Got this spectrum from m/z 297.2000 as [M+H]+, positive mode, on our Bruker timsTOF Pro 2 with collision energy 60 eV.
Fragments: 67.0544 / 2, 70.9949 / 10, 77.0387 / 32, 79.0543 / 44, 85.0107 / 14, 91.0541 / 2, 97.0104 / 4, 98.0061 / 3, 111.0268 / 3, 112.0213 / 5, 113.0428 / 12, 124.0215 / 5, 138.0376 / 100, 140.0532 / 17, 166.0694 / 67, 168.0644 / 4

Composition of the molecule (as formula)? C16H28N2OS. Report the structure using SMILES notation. c12sc(C(C)NC(CO)CCC(C)C)nc1CCCC2.
